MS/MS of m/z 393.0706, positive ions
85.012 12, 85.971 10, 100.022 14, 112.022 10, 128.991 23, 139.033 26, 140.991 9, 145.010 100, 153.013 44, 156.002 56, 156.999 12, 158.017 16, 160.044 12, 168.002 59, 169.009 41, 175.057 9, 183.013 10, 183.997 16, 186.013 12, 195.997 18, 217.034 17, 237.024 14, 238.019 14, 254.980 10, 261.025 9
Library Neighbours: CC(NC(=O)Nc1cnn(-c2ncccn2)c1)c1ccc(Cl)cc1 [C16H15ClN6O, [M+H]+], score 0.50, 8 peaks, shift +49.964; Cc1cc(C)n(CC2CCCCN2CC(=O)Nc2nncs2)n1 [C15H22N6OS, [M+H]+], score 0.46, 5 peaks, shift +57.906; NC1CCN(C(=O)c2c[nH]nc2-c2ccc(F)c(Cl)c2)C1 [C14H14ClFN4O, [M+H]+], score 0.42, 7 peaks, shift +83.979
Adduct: [M+H]+
Neutral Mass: 392.0622
Formula: C16H14ClFN6OS
Smiles: CN1CCc2nc(NC(=O)c3cn(-c4cccc(Cl)c4F)nn3)sc2C1
Instrument: Bruker timsTOF Pro 2
Collision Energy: 60 eV
Ccs: 201.8
